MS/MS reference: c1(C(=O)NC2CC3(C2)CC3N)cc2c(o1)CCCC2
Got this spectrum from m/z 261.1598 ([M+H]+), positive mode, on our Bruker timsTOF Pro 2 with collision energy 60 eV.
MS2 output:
65.039 (29, C5H5+), 77.039 (511, C6H5+), 79.054 (41, C6H7+), 91.054 (362, C7H7+), 93.070 (46, C7H9+), 96.081 (30, C6H10N+), 121.029 (108, C7H5O2+), 149.060 (999, C9H9O2+)
CCS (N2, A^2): 167.8
